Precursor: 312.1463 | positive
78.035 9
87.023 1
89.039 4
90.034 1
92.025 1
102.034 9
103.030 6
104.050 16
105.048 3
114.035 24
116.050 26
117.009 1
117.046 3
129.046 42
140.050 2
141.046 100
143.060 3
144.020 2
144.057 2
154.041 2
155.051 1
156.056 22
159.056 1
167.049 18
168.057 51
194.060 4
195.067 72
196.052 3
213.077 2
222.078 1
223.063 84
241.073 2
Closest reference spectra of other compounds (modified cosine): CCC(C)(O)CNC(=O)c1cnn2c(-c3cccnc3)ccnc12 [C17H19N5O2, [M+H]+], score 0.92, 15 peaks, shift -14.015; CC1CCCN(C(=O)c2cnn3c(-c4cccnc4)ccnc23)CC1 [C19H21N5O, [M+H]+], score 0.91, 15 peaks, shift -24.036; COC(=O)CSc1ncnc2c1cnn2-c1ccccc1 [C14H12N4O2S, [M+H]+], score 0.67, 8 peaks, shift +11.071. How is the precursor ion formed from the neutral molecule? [M+H]+. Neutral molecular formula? C16H17N5O2. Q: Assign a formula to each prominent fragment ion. 223.063 C12H7N4O+; 196.052 C11H6N3O+; 195.067 C11H7N4+; 103.030 C6H3N2+; 78.035 C5H4N+. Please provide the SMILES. CC(CCO)NC(=O)c1cnn2c(-c3cccnc3)ccnc12. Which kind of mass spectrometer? Bruker timsTOF Pro 2. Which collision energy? 60 eV. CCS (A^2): 174.6.
